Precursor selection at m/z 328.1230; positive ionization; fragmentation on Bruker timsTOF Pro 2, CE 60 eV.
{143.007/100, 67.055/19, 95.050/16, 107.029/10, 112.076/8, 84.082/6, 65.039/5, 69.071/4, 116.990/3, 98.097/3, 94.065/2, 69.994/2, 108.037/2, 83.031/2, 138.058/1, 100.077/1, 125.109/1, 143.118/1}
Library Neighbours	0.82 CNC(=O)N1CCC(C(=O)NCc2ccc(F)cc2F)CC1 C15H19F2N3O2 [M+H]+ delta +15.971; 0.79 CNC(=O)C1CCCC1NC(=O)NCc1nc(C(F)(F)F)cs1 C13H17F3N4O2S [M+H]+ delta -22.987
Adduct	[M+H]+
Candidate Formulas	C15H19ClFN3O2 (+2.3 ppm), C7H17F4N5O5 (-2.6 ppm), C11H12F3N9 (-3.2 ppm); 48 CHNOPSFCl formulas within 10 ppm
Formula	C15H19ClFN3O2
Fragments	143.007 C7H5ClF+, 107.029 C7H4F+, 67.055 C5H7+
Smiles	CNC(=O)C1CCCC1NC(=O)NCc1ccc(Cl)cc1F
